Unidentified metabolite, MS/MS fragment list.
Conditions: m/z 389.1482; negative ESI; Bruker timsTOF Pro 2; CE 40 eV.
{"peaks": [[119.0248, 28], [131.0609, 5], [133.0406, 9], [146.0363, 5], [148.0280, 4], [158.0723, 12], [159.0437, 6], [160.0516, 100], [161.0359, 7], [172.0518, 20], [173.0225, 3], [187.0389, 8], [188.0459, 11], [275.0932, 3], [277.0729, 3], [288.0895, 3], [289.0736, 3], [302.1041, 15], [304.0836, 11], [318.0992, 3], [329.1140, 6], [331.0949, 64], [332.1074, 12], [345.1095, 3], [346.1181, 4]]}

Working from [M-H]-: M = 389.1482 + 1.0073 = 390.1555 Da.
Formula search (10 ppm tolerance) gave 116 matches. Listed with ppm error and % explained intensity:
C21H21F3N2O2 -0.1 ppm, 95%
C19H18N8O2 +0.5 ppm, 96%
C14H21F3N8S -1.9 ppm, 96%
C11H22N10O4S +2.2 ppm, 95%
C16H19FN8O3 -2.4 ppm, 95%
Fragment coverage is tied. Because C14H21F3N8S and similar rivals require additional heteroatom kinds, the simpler C19H18N8O2 is chosen (+0.5 ppm; RDBE 15).
Sub-formulas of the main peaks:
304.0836 C16H10N5O2-, loss of C3H7N3
302.1041 C17H12N5O-, loss of C2H5N3O
275.0932 C16H11N4O-, loss of C3H6N4O
172.0518 C9H6N3O-, loss of C10H11N5O
160.0516 C8H6N3O-, loss of C11H11N5O
158.0723 C9H8N3-, loss of C10H9N5O2
All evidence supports C19H18N8O2 with the connectivity n1cnn(-c2ccc(C(=O)Nc3ccc(OC)c(-n4nnnc4C)c3)c(C)c2)c1.
